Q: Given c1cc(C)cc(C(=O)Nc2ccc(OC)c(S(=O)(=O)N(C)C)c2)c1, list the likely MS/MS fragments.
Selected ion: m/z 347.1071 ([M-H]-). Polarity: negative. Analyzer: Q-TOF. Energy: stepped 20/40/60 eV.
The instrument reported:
[78.0351,3]; [106.0300,9]; [133.0171,5]; [134.0249,74]; [149.0119,11]; [196.0772,3] = C13H10NO-; [212.0720,7]; [224.0718,4] = C14H10NO2-; [225.0797,67] = C14H11NO2-; [238.0874,4] = C15H12NO2-; [240.0667,21]; [241.0289,17] = C9H9N2O4S-; [289.0426,15]; [332.0843,92] = C16H16N2O4S-; [347.1078,100] = C17H19N2O4S-
Ion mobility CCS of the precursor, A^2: 186.7
